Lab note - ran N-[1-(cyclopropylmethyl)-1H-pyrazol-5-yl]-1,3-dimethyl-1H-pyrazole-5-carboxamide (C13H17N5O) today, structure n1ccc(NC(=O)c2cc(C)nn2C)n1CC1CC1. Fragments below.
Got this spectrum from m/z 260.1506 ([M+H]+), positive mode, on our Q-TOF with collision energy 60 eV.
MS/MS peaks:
strong (>30%): 97.077 123.056
medium (5-30%): 80.037 80.050 82.040 109.077 110.036
weak (<5%): 81.046 82.029 93.057 94.040 94.066 106.066 120.057 122.035 133.077
CCS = 165.3
